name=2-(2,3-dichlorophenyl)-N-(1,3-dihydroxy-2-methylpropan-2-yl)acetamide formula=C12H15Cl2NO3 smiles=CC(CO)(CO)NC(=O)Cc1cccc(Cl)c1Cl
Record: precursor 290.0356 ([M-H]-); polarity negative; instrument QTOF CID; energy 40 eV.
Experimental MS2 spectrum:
100.040 24
158.978 100
183.971 2
184.956 11
Ion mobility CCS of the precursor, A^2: 163.9
